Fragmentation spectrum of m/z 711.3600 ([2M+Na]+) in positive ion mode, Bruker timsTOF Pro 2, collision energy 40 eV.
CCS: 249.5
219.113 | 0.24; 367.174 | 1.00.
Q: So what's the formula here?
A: C18H24N4O3
Q: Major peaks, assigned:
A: 367.174 C18H24N4NaO3+; 219.113 C12H15N2O2+
Q: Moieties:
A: amide, aniline nitrogen, benzene ring
Q: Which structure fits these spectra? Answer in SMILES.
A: CN(C)C(=O)C1CN(Cc2noc(C(C)(C)C)n2)c2ccccc2O1
